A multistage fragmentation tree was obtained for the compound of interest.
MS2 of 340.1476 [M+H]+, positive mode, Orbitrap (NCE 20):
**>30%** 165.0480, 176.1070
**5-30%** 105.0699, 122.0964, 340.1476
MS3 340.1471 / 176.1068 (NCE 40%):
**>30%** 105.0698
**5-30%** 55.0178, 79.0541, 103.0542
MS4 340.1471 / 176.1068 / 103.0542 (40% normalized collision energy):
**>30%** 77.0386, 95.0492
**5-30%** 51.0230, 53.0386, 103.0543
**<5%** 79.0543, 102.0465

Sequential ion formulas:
C19H22N3OS+, minus C8H8N2S gives C11H14NO+, minus C3H7NO gives C8H7+
{"formula": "C19H21N3OS", "smiles": "Cc1cc(C)c(C#N)c(SCCC(=O)NCCc2ccccc2)n1"}
